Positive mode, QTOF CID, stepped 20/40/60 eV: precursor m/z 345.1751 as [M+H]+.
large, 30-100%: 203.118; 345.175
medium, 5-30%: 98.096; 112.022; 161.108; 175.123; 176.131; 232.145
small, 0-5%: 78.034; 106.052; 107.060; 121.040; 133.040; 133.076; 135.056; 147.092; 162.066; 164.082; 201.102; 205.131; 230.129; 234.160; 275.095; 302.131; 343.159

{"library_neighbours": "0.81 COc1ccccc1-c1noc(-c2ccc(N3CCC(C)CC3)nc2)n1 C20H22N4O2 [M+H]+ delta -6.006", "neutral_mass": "344.1671", "candidate_formulas": "C10H26ClFN8S (+1.3 ppm), C18H24N4OS (+2.2 ppm), C18H21FN4O2 (+8.6 ppm), C12H29N2O7P (-9.9 ppm); 50 CHNOPSFCl formulas within 10 ppm", "formula": "C18H24N4OS", "smiles": "Cc1ncc(CN(C)C(=O)c2ccc(N3CCC(C)CC3)nc2)s1"}
